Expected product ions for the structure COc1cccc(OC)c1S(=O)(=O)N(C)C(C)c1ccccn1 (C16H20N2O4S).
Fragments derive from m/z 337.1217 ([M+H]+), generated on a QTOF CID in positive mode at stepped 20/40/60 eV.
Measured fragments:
77.0392 (8, C6H5+), 78.0348 (13, C5H4N+), 92.0261 (3, C6H4O+), 106.0659 (100, C7H8N+), 107.0133 (4), 107.0599 (11), 122.0367 (3, C7H6O2+), 141.0009 (4, C6H5O2S+), 153.0550 (3), 171.0115 (3, C7H7O3S+), 199.0538 (19, C8H11N2O2S+), 201.0219 (22, C8H9O4S+), 232.0641 (8, C9H14NO4S+), 337.1220 (5, C16H21N2O4S+)
